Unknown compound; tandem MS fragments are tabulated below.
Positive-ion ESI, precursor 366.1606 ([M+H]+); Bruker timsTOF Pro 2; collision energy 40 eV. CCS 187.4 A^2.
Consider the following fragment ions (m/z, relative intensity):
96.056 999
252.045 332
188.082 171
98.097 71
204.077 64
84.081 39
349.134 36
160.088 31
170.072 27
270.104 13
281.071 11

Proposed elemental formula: C16H23N5O3S
What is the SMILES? Cn1ncnc1COc1ccc(S(=O)(=O)N2CCCCC2CN)cc1
